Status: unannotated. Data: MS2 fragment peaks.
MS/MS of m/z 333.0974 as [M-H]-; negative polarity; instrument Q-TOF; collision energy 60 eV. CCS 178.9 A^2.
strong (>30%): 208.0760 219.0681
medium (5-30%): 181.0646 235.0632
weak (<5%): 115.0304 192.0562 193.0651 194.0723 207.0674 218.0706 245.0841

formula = C16H13F3N4O
smiles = O=C(CCC(F)(F)F)Nc1ccc2[nH]c(-c3ccccn3)nc2c1
